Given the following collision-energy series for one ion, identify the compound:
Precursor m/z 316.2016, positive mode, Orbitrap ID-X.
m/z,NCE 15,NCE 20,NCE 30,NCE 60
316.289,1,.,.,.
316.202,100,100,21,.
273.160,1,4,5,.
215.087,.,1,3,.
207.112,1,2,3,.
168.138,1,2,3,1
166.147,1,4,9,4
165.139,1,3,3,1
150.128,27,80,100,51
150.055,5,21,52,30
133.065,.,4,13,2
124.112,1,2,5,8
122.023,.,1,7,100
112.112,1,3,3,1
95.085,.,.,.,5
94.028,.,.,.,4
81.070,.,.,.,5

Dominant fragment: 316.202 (C18H26N3O2+) at low energy, 122.023 (C6H4NO2+) at high energy.
{"adduct": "[M+H]+", "fragments": "150.128 C10H16N+, 150.055 C8H8NO2+, 122.023 C6H4NO2+", "formula": "C18H25N3O2", "smiles": "CCOc1ccc(C(=O)N2CC(N3CC4CCCC4C3)C2)cn1"}
